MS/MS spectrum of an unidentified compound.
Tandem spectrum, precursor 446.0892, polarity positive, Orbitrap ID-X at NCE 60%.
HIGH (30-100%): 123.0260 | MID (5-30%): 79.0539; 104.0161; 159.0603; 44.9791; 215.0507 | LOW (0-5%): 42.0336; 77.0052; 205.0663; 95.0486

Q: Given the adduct [M+H]+, what is the neutral mass? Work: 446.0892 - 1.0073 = 445.0819 Da.
Accurate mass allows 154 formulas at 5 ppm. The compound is C22H20FNO4S2 (+0.3 ppm, 13 rings plus double bonds).
Going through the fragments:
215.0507 C13H8FO2+, loss of C9H13NO2S2
159.0603 C11H8F+, loss of C11H13NO4S2
123.0260 C7H7S+, loss of C15H14FNO4S
104.0161 C3H6NOS+, loss of C19H15FO3S
79.0539 C6H7+, loss of C16H14FNO4S2
44.9791 CHS+, loss of C21H20FNO4S
42.0336 C2H4N+, loss of C20H17FO4S2
Everything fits O=C(c1cccc(Oc2ccc(F)cc2)c1)N1CCC(c2cccs2)S(=O)(=O)CC1, a C22H20FNO4S2 molecule.
